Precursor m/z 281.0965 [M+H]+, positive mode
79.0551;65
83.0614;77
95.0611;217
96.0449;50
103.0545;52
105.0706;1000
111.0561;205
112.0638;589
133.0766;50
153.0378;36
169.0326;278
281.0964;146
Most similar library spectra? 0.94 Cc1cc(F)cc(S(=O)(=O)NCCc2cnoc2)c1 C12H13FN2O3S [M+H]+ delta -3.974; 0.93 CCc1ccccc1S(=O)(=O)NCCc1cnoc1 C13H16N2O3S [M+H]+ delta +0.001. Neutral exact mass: 280.0882. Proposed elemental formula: C13H16N2O3S. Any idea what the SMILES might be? CCc1cccc(S(=O)(=O)NCCc2cnoc2)c1. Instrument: Bruker timsTOF Pro 2. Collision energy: 20 eV. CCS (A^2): 168.2.
